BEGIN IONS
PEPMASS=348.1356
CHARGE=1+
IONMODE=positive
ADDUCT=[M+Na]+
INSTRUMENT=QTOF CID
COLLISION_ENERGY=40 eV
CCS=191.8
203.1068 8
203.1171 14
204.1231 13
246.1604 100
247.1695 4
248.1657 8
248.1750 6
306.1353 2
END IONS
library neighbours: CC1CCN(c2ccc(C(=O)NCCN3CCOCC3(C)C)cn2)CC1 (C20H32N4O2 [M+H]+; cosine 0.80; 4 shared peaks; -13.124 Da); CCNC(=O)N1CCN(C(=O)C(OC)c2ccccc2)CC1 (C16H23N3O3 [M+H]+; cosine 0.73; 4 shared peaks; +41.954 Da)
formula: C15H23N3O3S
fragments: 248.1750 C14H22N3O+; 247.1695 C14H21N3O+; 246.1604 C14H20N3O+; 203.1171 C12H15N2O+
name: N-(2-methanesulfonylethyl)-6-(4-methylpiperidin-1-yl)pyridine-3-carboxamide
smiles: CC1CCN(c2ccc(C(=O)NCCS(C)(=O)=O)cn2)CC1
